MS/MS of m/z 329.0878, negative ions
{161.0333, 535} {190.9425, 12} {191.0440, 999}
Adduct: [M-H]-
Formula: C13H13F3N4O3
Fragments: 191.0440 C7H6F3N2O-; 161.0333 C6H4F3N2-
Groups: amide; pyrazole; trifluoromethyl
Smiles: CN(C(=O)Cn1nc(C(F)(F)F)c2c1CCOC2)c1ccon1
Instrument: Bruker timsTOF Pro 2
Collision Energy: 20 eV
Ccs: 163.7
